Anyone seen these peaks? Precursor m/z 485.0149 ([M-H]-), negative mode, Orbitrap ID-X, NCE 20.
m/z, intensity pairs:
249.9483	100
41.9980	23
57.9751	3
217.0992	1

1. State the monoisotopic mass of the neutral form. 486.0223
2. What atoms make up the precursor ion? C17H18IN4O3S-
3. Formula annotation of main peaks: 249.9483 C5H5IN3O-, 57.9751 CNS-, 41.9980 CNO-
4. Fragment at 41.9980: CNO-
5. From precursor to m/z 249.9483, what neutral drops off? C12H13NO2S
6. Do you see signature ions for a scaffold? 41.9980 = cyanate
7. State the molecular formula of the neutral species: C17H19IN4O3S
8. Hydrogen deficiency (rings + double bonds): 10
9. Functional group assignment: ester, amide, aniline nitrogen, benzene ring, pyrazole
10. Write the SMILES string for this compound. CCCCOC(=O)c1ccc(NC(=S)NC(=O)c2c(I)cnn2C)cc1
